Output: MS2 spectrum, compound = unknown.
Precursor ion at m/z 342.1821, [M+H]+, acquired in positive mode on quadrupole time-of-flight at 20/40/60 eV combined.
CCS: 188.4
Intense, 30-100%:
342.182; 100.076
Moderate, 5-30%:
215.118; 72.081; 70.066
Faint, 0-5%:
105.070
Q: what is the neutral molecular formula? C19H23N3O3
Structural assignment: Cc1cccc(Oc2ncccc2NC(=O)C2CN(C)CCO2)c1C
